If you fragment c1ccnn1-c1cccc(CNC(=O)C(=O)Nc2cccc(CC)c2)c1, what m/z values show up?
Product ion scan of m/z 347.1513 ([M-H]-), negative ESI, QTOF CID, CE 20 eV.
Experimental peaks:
347.1519,"0.940" C20H19N4O2-;276.1508,"0.302";198.0665,"0.175" C11H8N3O-;170.0732,"0.024" C10H8N3-;120.0820,"1.000" C8H10N-
Collision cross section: 191.1
